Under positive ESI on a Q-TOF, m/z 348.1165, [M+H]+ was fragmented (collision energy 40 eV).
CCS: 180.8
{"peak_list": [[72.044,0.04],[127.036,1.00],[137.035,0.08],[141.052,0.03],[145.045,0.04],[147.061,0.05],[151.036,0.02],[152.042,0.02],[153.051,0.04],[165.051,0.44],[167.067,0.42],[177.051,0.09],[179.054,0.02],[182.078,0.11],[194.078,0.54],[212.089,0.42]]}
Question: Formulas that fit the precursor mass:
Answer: C17H15F2N3O3 (+3.1 ppm), C11H17N5O8 (+4.4 ppm), C12H21F4N3S2 (-6.0 ppm), C12H13F4N7O (-7.3 ppm); 81 CHNOPSFCl formulas within 10 ppm
Question: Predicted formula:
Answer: C17H15F2N3O3
Question: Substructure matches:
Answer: alcohol; tertiary amine; benzene ring; pyrrolidine; furan; aryl fluoride
Question: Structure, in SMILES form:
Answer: OC1CC(c2ccc(F)c(F)c2)N(Cc2nnc(-c3ccco3)o2)C1
